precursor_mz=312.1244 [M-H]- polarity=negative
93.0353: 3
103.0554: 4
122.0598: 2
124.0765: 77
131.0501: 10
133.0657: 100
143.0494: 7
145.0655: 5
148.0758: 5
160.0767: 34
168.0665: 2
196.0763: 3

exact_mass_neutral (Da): 313.1314. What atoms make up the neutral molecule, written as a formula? C18H19NO4. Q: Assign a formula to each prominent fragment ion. 160.0767 C10H10NO-, 133.0657 C9H9O-, 124.0765 C7H10NO-. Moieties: carboxylic acid, amide, benzene ring, furan. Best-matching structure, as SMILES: Cc1c(CNC(=O)C2CC3(C2)CC3C(=O)O)oc2ccccc12. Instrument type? Bruker timsTOF Pro 2. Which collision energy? 40 eV. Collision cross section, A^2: 178.8.
